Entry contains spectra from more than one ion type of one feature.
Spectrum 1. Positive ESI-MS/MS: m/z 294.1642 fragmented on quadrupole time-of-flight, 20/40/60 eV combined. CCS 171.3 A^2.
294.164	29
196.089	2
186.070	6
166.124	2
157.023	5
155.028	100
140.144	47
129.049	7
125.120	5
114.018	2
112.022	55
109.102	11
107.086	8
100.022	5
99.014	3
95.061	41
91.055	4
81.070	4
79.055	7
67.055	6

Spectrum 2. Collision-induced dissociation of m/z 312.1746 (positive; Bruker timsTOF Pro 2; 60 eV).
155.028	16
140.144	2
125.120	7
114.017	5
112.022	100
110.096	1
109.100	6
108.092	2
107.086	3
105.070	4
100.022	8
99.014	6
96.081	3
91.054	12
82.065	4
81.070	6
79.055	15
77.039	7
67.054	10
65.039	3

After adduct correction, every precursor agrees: 311.1675 from 294.1642 as [M+H-H2O]+; 311.1673 from 312.1746 as [M+H]+.
FORMULA: C15H25N3O2S
FRAGMENTS: from the [M+H]+ precursor, 155.028 C6H7N2OS+; 112.022 C5H6NS+; 100.022 C4H6NS+; 79.055 C6H7+; 67.054 C5H7+
SMILES: CN(CC1(O)CCCCCC1)C(=O)NCCc1nccs1
